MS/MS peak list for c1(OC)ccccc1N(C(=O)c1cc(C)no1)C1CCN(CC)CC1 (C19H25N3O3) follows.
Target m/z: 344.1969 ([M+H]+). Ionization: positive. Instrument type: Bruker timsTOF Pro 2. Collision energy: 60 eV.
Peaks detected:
# S (>30%)
84.0808 112.1126
# M (5-30%)
69.0698 82.0648 110.0968
# W (<5%)
82.0287 97.0892 108.0454
